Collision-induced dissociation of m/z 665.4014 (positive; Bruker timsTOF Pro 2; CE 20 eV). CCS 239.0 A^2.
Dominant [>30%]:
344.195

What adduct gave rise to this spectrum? [2M+Na]+
Write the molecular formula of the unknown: C17H27N3O3
